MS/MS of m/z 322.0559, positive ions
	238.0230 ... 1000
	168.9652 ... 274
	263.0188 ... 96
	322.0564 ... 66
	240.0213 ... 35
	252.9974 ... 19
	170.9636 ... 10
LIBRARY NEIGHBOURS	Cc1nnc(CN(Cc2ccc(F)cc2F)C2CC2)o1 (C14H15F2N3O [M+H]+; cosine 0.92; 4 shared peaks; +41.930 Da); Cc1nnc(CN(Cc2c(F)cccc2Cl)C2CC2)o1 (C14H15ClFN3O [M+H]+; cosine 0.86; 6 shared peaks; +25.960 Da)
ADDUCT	[M+H]+
NEUTRAL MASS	321.0477
FORMULA	C14H16BrN3O
SMILES	Cc1nnc(CN(Cc2cccc(Br)c2)C2CC2)o1
NAME	N-[(3-bromophenyl)methyl]-N-[(5-methyl-1,3,4-oxadiazol-2-yl)methyl]cyclopropanamine
INSTRUMENT	Bruker timsTOF Pro 2
COLLISION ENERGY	20 eV
